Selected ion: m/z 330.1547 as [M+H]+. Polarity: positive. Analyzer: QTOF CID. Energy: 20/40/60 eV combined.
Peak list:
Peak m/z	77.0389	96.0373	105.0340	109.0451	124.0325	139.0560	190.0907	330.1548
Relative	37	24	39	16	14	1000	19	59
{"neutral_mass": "329.1461", "candidate_formulas": "C16H24FNO3S (+4.0 ppm), C15H27Cl2F2N (-4.4 ppm), C11H22F3N5OS (-7.0 ppm); 39 CHNOPSFCl formulas within 10 ppm", "formula": "C16H24FNO3S", "fragments": "139.0560 C8H8FO+; 105.0340 C7H5O+; 77.0389 C6H5+", "smiles": "COc1ccc(CN(C)C2CCCCC2S(C)(=O)=O)cc1F", "name": "N-[(3-fluoro-4-methoxyphenyl)methyl]-2-methanesulfonyl-N-methylcyclohexan-1-amine"}
